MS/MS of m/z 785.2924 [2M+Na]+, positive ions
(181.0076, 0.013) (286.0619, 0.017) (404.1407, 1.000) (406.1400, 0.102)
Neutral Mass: 381.1511
Formula: C21H23N3O2S
Smiles: Cc1ccccc1C1CC(N(C(=O)c2cnc3n(c2=O)CCS3)C2CC2)C1
Instrument: Bruker timsTOF Pro 2
Collision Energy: 60 eV
Ccs: 274.7
